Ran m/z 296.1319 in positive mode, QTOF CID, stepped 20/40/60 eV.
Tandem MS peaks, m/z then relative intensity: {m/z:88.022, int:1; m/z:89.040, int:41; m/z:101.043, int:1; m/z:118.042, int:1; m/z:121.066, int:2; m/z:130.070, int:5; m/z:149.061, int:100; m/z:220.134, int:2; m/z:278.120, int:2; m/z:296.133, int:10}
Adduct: [M+H]+
Formula: C15H21NO3S
Smiles: COCc1ccc(C(=O)N2CCC(C)S(=O)CC2)cc1
